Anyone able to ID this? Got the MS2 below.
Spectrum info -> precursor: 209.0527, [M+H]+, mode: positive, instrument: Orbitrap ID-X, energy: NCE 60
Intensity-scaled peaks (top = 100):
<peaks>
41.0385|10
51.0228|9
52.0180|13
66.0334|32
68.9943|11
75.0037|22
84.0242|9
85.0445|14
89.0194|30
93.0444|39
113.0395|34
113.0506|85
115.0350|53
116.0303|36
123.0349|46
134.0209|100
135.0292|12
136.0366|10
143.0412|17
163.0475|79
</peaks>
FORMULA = C7H7F3N2O2
GROUPS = carboxylic acid, pyrazole, trifluoromethyl
SMILES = Cc1cc(C(F)(F)F)nn1CC(=O)O
